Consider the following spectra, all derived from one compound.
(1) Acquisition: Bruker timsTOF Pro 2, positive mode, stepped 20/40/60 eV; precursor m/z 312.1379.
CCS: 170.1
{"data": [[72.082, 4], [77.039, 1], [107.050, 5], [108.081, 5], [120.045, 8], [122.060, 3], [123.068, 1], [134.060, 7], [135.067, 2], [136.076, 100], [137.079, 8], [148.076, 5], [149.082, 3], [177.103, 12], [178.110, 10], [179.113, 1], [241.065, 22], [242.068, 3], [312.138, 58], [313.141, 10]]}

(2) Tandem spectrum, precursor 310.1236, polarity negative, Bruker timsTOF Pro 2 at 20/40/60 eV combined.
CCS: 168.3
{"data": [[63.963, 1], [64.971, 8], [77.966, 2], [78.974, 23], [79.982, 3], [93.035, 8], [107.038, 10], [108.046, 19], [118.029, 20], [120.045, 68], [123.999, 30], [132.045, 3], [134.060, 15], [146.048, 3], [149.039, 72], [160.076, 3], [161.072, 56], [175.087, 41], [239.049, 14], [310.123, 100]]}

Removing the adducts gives 311.1306 from 312.1379 as [M+H]+, 311.1309 from 310.1236 as [M-H]-.
1. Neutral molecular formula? C14H21N3O3S
2. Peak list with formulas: from the [M+H]+ precursor, 241.065 C10H13N2O3S+; 178.110 C10H14N2O+; 177.103 C10H13N2O+; 136.076 C8H10NO+; 120.045 C7H6NO+
3. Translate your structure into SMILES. O=S(=O)(N1CCCC1)N1CCN(c2ccccc2O)CC1
